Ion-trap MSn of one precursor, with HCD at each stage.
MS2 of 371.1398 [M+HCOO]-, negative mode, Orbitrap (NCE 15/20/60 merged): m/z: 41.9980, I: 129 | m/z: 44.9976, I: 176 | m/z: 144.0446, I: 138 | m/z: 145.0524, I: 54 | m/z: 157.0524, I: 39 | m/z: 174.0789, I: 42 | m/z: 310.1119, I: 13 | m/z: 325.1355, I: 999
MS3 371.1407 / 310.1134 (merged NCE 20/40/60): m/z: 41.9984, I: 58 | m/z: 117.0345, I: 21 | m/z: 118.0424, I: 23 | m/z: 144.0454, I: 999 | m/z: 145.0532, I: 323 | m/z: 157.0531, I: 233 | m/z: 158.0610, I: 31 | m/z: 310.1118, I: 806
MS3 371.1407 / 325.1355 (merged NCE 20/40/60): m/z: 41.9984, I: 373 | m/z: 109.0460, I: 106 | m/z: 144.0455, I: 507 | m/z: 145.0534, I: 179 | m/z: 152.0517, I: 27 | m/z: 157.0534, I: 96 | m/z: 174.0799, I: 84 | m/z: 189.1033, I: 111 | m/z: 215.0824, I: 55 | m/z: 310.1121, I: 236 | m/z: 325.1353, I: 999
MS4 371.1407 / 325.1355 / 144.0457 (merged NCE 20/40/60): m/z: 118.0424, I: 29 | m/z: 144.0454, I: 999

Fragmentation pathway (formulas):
C20H20FN2O4-, minus C2H5O2 gives C18H15FN2O2-
C20H20FN2O4-, minus CH2O2 gives C19H18FN2O2-, minus C10H12FNO gives C9H6NO-
Question: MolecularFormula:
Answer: C19H19FN2O2
Question: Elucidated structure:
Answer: COc1ccc2[nH]cc(CCNC(=O)Cc3ccc(F)cc3)c2c1
